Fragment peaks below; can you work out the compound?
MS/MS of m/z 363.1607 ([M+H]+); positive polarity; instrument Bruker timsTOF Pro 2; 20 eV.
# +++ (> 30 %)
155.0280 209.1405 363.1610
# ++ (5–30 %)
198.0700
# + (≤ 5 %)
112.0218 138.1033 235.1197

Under [M+H]+, neutral M equals 363.1607 - 1.0073 = 362.1534 Da.
Of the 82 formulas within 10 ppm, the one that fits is C16H22N6O2S (+2.6 ppm, RDBE 9).
Top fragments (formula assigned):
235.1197 C11H15N4O2+, loss of C5H8N2S
209.1405 C10H17N4O+, loss of C6H6N2OS
198.0700 C8H12N3OS+, loss of C8H11N3O
155.0280 C6H7N2OS+, loss of C10H16N4O
Rough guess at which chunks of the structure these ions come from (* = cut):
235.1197 *C(=O)N1CCOC(c2ccnc(N(C)C)n2)C1
209.1405 *N1CCOC(c2ccnc(N(C)C)n2)C1
155.0280 *C(=O)NCCc1cscn1
Match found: C16H22N6O2S / CN(C)c1nccc(C2CN(C(=O)NCCc3cscn3)CCO2)n1
